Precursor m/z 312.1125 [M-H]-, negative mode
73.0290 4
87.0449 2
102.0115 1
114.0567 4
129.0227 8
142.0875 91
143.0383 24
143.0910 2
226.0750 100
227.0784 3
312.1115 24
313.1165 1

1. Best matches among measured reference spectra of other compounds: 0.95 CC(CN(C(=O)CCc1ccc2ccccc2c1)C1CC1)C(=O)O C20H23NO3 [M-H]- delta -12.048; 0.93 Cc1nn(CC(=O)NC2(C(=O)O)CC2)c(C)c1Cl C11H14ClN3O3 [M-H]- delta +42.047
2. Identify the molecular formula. C14H20ClN3O3
3. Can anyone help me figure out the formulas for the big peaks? 226.0750 C10H13ClN3O-; 143.0383 C6H8ClN2-; 142.0875 C7H12NO2-; 129.0227 C5H6ClN2-; 114.0567 C5H8NO2-
4. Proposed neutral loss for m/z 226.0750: C4H6O2
5. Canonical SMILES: Cc1nn(CC(=O)N(CC(C)C(=O)O)C2CC2)c(C)c1Cl
6. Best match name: 3-[2-(4-chloro-3,5-dimethyl-1H-pyrazol-1-yl)-N-cyclopropylacetamido]-2-methylpropanoic acid
7. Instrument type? Bruker timsTOF Pro 2
8. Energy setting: stepped 20/40/60 eV
9. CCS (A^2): 175.8
